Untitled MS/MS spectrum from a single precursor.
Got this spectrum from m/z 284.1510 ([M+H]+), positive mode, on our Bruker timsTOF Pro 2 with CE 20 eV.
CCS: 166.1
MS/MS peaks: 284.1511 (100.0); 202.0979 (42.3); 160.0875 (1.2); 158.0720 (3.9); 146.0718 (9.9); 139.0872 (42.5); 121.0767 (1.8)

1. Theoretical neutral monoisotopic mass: 283.1433
2. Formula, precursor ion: C15H18N5O+
3. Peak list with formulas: 202.0979 C11H12N3O+; 158.0720 C9H8N3+; 146.0718 C8H8N3+; 139.0872 C7H11N2O+
4. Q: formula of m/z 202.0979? C11H12N3O+
5. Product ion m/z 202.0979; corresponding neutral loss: C4H6N2
6. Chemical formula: C15H17N5O
7. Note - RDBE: 10
8. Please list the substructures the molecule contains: nitrile, pyridine, morpholine, pyrazole
9. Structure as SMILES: Cc1cnn(CC2CN(c3cc(C#N)ccn3)CCO2)c1
